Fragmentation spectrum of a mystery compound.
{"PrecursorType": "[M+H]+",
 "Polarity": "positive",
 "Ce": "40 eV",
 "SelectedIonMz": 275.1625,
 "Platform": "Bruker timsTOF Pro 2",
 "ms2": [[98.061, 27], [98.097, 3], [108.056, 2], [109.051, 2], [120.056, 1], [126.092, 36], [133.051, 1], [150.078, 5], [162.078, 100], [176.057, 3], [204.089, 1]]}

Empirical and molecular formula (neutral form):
C13H18N6O
Which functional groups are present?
amide, aniline nitrogen, pyrrolidine, pyrimidine
Inferred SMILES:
Cc1cc(NCCC(=O)N2CCCC2)n2ncnc2n1
